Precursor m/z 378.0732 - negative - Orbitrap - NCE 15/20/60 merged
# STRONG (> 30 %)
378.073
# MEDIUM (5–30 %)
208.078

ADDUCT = [M+Cl]-
NEUTRAL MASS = 343.1042
PRECURSOR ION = C19H18ClFNO2S-
FRAGMENTS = 208.078 C11H11FNO2-
FORMULA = C19H18FNO2S
RDBE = 11
GROUPS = amide; alcohol; benzene ring; thiophene; aryl fluoride
SMILES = c1(F)ccc(CC(=O)NCC(C)(O)c2cc3ccccc3s2)cc1
NAME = N-[2-(1-benzothiophen-2-yl)-2-hydroxypropyl]-2-(4-fluorophenyl)acetamide
